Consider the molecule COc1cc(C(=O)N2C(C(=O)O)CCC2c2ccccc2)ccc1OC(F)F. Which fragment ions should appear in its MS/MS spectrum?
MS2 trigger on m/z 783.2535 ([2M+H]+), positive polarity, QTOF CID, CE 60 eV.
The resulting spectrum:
201.036 (100, C9H7F2O3+), 146.098 (8)
Ion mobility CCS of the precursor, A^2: 260.1
